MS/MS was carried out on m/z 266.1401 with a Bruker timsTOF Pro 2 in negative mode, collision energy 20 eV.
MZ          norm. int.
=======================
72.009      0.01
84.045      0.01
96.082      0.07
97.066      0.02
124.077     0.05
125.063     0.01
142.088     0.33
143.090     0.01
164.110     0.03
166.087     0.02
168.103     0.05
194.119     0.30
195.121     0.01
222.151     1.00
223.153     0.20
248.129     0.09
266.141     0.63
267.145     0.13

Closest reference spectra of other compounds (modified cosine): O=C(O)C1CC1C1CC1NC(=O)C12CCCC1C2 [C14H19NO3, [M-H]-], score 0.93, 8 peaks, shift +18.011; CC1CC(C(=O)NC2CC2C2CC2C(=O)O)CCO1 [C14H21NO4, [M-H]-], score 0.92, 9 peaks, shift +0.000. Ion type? [M-H]-. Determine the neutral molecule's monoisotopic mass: 267.1471. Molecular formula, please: C14H21NO4. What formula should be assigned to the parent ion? C14H20NO4-. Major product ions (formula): 222.151 C13H20NO2-, 194.119 C11H16NO2-, 142.088 C7H12NO2-. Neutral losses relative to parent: CO2 (carbon dioxide) to 222.151. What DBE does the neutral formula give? 5. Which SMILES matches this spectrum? CCC1CCC(C(=O)NC2CC2C2CC2C(=O)O)O1.
